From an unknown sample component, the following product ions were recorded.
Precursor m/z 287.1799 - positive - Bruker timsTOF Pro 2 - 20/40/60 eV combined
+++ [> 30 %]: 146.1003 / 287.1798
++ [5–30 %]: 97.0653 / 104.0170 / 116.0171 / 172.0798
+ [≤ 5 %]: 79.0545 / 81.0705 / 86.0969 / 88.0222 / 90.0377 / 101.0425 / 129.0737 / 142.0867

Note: [M+H]+ assumed; M = 287.1799 - 1.0073 = 286.1726 Da.
Candidates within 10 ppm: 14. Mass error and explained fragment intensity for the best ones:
C14H26N2O2S +3.9 ppm, 100%
C9H24F2N6S -8.7 ppm, 76%
C7H23FN8OS +9.3 ppm, 84%
We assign C14H26N2O2S, which fits the MS/MS peaks best (+3.9 ppm; RDBE = 3).
Product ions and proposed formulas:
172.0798 C8H14NOS+, loss of C6H13NO
146.1003 C7H16NS+, loss of C7H11NO2
116.0171 C4H6NOS+, loss of C10H21NO
104.0170 C3H6NOS+, loss of C11H21NO
97.0653 C6H9O+, loss of C8H18N2OS
Hit: N-[2-(oxolan-2-yl)ethyl]-2-(propan-2-yl)thiomorpholine-4-carboxamide, C14H26N2O2S, CC(C)C1CN(C(=O)NCCC2CCCO2)CCS1
